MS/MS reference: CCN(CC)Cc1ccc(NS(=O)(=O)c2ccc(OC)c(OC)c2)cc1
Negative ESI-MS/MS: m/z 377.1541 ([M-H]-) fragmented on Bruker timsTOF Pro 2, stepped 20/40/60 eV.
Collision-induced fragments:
abundant [over 30%]: [201.023, 377.155]
less abundant [5 to 30%]: [122.037, 137.060, 211.063, 226.087, 283.145, 305.075]
low abundance [up to 5%]: [183.069, 347.106, 361.123, 362.126]
Collision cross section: 197.2
